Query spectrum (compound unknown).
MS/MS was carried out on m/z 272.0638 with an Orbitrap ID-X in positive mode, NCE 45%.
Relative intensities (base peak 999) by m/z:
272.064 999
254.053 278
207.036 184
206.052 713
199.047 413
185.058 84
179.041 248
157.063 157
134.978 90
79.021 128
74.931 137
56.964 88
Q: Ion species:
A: [M+H]+
Q: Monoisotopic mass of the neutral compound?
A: 271.0569
Q: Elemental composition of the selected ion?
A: C11H9F3N3O2+
Q: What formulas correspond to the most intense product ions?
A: 254.053 C11H7F3N3O+, 206.052 C10H6F2N3+, 157.063 C9H7N3+
Q: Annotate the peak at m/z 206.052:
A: C10H6F2N3+
Q: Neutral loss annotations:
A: H2O (water) to 254.053
Q: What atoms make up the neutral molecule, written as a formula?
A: C11H8F3N3O2
Q: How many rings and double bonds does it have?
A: 8
Q: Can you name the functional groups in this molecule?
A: carboxylic acid, pyrazole, pyrimidine, trifluoromethyl
Q: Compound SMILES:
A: C1CC1c1cc(C(F)(F)F)n2ncc(C(=O)O)c2n1
